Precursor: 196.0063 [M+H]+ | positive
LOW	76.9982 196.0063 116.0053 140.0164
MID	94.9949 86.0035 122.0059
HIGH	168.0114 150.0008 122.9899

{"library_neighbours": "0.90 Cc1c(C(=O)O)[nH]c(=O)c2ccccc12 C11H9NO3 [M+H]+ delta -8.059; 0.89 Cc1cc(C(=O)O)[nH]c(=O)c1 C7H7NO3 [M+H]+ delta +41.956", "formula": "C8H5NO3S", "neutral_losses": "CO (carbon monoxide) to 168.0114, CH2O2 (formic acid (or H2O + CO)) to 150.0008", "smiles": "O=C(O)c1cc2ccsc2c(=O)[nH]1", "instrument": "Orbitrap ID-X", "collision_energy": "NCE 45%"}
